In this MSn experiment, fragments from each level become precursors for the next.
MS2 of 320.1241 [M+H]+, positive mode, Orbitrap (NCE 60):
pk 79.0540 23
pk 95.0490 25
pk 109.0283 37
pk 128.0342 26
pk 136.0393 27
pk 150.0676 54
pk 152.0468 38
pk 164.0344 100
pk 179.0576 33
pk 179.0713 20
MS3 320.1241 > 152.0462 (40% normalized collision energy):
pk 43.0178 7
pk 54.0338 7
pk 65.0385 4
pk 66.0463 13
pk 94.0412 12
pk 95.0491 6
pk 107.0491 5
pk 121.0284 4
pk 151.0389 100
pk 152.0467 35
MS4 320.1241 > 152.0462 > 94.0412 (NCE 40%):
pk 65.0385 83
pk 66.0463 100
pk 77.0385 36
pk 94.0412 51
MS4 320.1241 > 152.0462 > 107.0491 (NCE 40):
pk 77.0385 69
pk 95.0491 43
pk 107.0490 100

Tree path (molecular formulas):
C15H18N3O5+ -(C9H12O3)-> C6H6N3O2+
Formula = C15H17N3O5
Smiles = N(N=Cc1cc(OC)c(OC)cc1OC)C(=O)c1cc(C)on1
